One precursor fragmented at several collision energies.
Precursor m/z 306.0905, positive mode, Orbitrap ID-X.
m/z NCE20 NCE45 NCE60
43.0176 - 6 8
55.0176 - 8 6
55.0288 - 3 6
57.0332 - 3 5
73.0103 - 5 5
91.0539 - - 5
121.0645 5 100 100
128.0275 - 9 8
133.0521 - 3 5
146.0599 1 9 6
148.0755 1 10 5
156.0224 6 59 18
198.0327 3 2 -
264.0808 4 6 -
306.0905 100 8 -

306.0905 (C14H16N3O3S+) dominates at low energy and 121.0645 (C8H9O+) at high energy.
ADDUCT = [M+H]+
FRAGMENTS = 156.0224 C5H6N3OS+, 121.0645 C8H9O+
FORMULA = C14H15N3O3S
SMILES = C(C)(=O)CSc1nc(=O)c(Cc2ccc(OC)cc2)n[nH]1
